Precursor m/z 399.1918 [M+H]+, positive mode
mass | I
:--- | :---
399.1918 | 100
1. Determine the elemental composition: C22H26N2O5
2. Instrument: Orbitrap ID-X
3. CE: 20% (normalized)
